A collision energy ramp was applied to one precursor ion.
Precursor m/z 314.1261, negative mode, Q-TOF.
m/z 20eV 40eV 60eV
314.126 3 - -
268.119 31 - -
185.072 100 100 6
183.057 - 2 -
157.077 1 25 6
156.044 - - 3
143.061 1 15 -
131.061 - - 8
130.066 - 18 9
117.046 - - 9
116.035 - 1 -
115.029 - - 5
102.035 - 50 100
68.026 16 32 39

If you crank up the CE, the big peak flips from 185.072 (C11H9N2O-) to 102.035 (C7H4N-).
adduct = [M+HCOO]-
fragments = 268.119 C14H14N5O-; 185.072 C11H9N2O-; 157.077 C10H9N2-; 143.061 C9H7N2-; 130.066 C9H8N-; 102.035 C7H4N-; 68.026 C2H2N3-
formula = C14H15N5O
smiles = C1N(c2ccc(C#N)cc2)CCC1(O)Cn1ccnn1
